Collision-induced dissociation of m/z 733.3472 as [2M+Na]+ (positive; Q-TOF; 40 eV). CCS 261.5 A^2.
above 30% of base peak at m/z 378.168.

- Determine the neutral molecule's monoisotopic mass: 355.1784
- Which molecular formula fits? C21H25NO4
- Elemental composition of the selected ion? C42H50N2NaO8+
- Which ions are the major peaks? 378.168 C21H25NNaO4+
